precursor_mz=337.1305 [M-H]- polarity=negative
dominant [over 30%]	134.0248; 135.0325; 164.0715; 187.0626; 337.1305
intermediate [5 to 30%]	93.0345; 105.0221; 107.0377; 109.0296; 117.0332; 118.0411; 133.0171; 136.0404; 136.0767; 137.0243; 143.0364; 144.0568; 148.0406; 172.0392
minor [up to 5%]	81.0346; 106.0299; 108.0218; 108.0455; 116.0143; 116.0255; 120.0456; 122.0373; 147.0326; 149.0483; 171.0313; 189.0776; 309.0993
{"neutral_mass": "338.1379", "formula": "C18H18N4O3", "fragments": "187.0626 C9H7N4O-, 172.0392 C8H4N4O-, 164.0715 C9H10NO2-, 118.0411 C6H4N3-, 117.0332 C6H3N3-", "groups": "amide; benzene ring; pyridine; imidazole", "smiles": "CCN(Cc1ccc2c(c1)OCCO2)C(=O)c1cnc2nc[nH]c2c1", "instrument": "Orbitrap ID-X, MSn scans merged into one pseudo-MS2", "collision_energy": "merged NCE 20/40/45/60"}
